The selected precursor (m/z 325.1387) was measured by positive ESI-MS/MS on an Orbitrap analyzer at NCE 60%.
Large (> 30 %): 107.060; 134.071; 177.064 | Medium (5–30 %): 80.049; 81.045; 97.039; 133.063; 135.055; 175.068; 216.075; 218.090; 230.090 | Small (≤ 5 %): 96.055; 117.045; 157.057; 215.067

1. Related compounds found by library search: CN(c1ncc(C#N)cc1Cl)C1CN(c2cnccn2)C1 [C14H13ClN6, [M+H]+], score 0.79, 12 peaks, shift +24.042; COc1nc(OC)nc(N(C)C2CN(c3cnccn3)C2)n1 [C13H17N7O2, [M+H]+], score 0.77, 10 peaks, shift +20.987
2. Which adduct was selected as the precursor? [M+H]+
3. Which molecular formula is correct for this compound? C14H15F3N6
4. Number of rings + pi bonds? 9
5. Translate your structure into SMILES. Cc1nc(N(C)C2CN(c3cnccn3)C2)cc(C(F)(F)F)n1
